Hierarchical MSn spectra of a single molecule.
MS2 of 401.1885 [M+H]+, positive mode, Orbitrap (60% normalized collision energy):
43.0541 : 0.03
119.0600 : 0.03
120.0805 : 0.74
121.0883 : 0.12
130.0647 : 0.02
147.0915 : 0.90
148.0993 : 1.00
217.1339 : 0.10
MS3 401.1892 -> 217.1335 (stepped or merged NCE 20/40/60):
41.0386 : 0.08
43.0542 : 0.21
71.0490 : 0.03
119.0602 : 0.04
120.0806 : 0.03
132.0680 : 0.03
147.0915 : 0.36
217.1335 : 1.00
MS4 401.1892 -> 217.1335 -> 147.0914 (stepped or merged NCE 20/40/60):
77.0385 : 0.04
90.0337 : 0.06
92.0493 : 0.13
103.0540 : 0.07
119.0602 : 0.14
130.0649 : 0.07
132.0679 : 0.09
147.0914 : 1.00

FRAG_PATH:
C22H29N2O3S+ -(C9H12O2S)-> C13H17N2O+ -(C4H6O)-> C9H11N2+
Formula	C22H28N2O3S
Smiles	Cc1cc(C)c(S(=O)(=O)Nc2ccc3c(c2)N(C(=O)C(C)C)CCC3)cc1C
